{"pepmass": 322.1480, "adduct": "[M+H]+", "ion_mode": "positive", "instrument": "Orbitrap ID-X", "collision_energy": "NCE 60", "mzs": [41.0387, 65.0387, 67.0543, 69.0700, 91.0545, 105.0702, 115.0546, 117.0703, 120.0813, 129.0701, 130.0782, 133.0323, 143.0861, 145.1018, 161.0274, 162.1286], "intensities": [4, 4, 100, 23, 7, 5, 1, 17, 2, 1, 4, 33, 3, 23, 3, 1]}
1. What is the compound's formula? C17H23NO3S
2. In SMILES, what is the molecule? CC1(C)c2ccccc2CCN1C(=O)C1CCS(=O)(=O)CC1
